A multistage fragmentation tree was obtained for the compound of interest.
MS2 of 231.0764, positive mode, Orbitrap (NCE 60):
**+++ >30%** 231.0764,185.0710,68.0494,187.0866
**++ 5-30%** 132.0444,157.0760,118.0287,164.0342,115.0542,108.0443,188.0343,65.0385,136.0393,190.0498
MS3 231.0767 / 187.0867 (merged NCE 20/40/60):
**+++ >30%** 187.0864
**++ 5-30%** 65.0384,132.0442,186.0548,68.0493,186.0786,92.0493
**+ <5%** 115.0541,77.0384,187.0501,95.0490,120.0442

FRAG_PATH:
C12H11N2O3+, minus CO2 gives C11H11N2O+
ADDUCT: [M+H]+
FORMULA: C12H10N2O3
SMILES: O=C(O)c1ccc2c(=O)n3c(nc2c1)CCC3
